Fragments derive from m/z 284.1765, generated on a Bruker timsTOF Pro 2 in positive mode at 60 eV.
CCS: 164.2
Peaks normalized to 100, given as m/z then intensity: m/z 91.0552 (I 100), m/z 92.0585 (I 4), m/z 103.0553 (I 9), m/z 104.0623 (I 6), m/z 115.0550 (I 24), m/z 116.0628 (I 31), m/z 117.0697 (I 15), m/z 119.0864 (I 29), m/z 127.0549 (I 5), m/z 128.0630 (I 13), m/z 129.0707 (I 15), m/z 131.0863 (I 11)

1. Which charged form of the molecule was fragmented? [M+H]+
2. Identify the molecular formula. C17H21N3O
3. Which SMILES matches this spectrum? N#CCC1(CNC(=O)N2CCc3ccccc3CC2)CC1
